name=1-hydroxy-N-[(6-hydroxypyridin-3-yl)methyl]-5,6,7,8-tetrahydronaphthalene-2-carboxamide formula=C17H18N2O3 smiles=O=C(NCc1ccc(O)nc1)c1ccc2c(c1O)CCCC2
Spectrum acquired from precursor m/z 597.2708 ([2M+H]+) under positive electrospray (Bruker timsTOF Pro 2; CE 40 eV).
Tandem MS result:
strong (>30%): 299.1387 192.1028
medium (5-30%): 175.0760 108.0453
weak (<5%): 125.0713 96.0464 204.1040
Ion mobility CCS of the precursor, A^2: 254.4
